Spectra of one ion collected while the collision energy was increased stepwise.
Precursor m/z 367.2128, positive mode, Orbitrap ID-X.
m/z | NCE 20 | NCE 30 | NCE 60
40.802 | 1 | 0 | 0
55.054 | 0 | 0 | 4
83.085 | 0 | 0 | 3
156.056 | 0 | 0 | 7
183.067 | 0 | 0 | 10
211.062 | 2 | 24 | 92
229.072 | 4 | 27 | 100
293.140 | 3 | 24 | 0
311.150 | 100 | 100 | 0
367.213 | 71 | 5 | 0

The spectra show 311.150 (C17H19N4O2+) as the strongest signal at low energy, with 229.072 (C11H9N4O2+) taking its place at high energy.
Adduct: [M+H]+
Fragments: 311.150 C17H19N4O2+; 293.140 C17H17N4O+; 229.072 C11H9N4O2+; 211.062 C11H7N4O+; 183.067 C10H7N4+
Formula: C21H26N4O2
Smiles: C1CCCC(n2c(N)c(C(=O)OC(C)CC)c3nc4ccccc4nc32)C1
